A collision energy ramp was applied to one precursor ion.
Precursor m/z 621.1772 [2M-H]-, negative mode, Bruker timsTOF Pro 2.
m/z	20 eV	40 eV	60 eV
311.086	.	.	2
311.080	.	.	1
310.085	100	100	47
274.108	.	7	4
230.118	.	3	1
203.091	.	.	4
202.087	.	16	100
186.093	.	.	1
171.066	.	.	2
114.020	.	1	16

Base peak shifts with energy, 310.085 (C15H17ClNO4-) first, then 202.087 (C12H12NO2-) at the top of the ramp.
Give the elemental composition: C15H18ClNO4
Give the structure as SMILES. CC(NC(=O)C1(c2ccccc2Cl)CCOCC1)C(=O)O
